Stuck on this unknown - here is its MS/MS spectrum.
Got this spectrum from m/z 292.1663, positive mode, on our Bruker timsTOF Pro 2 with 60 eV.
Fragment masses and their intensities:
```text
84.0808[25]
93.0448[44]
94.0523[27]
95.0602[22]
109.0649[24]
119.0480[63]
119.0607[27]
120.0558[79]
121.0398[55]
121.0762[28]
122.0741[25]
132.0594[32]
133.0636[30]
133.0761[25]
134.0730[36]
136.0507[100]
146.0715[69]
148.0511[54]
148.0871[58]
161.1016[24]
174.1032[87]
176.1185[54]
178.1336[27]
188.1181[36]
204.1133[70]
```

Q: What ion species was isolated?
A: [M+H]+
Q: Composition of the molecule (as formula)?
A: C15H21N3O3
Q: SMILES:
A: O=C(Nc1cnccc1N1CCCCC1)C1COCCO1
